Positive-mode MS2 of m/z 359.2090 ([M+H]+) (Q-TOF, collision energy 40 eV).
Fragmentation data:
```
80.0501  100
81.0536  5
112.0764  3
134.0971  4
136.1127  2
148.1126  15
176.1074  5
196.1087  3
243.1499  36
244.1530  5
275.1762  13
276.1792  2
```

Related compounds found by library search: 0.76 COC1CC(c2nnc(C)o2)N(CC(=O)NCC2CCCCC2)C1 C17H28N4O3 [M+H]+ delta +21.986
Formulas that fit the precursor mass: C19H26N4O3 (+3.4 ppm), C17H28F2N4S (+4.0 ppm), C16H28ClFN6 (-8.6 ppm); 43 CHNOPSFCl formulas within 10 ppm
Molecular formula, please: C19H26N4O3
Detected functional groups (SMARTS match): amide; methoxy; tertiary amine; benzene ring; pyrrolidine
Can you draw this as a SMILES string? CCN(C(=O)CN1CC(OC)CC1c1nc(C)no1)c1ccccc1C
